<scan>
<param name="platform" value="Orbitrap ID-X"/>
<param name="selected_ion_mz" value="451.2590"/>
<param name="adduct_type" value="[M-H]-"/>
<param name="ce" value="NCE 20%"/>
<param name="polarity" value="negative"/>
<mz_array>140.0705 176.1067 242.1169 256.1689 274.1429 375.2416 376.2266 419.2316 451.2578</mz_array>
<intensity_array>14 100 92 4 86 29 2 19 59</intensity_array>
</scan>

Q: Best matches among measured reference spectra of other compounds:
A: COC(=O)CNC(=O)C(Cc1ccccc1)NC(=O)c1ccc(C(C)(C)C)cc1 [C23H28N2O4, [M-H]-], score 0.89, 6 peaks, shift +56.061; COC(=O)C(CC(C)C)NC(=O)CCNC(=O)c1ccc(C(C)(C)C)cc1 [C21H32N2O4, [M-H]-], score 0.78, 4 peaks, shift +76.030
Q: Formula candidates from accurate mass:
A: C19H40N4O6S (-1.3 ppm), C26H39F2O2P (+1.6 ppm), C27H36N2O4 (-2.7 ppm), C23H32N8O2 (+3.2 ppm), C19H37FN4O7 (+3.6 ppm); 44 CHNOPSFCl formulas within 5 ppm
Q: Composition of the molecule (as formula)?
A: C27H36N2O4
Q: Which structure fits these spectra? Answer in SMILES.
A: COC(=O)C(CC(C)C)NC(=O)C(Cc1ccccc1)NC(=O)c1ccc(C(C)(C)C)cc1
Q: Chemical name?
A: methyl N-((4-tert-butylphenyl)carbonyl)phenylalanylleucinate
